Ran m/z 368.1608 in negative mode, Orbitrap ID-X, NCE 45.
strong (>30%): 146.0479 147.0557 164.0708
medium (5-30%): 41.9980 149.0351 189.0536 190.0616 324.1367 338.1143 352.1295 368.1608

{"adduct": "[M-H]-", "formula": "C20H23N3O4", "smiles": "COc1cc(C)c(C(C)NC(=O)c2ccc3[nH]c(=O)n(C)c3c2)cc1OC"}
